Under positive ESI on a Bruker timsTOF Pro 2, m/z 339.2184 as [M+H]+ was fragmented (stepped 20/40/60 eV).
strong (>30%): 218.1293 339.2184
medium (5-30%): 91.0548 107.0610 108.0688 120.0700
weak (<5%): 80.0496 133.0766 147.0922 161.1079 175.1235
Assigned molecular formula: C20H26N4O
Suggested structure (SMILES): CN(Cc1ccccc1)C(=O)NCC1CCN(c2ccncc2)CC1
